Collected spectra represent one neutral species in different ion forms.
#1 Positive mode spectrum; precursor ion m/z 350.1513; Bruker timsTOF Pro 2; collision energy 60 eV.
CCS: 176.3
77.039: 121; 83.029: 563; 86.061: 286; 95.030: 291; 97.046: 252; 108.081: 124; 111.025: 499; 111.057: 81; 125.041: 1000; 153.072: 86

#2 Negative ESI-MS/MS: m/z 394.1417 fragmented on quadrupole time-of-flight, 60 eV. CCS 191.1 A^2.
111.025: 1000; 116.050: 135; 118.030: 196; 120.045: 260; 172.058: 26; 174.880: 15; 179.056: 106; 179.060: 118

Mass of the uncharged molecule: 349.1440 from 350.1513 as [M+H]+; 349.1435 from 394.1417 as [M+HCOO]-.
Q: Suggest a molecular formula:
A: C17H20FN3O4
Q: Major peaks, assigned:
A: from the [M+H]+ precursor, 125.041 C7H6FO+; 111.025 C6H4FO+; 95.030 C6H4F+; 86.061 C4H8NO+; 83.029 C5H4F+
Q: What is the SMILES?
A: CCC(Oc1ccccc1F)C(=O)N1CC(O)CC1c1nc(C)no1
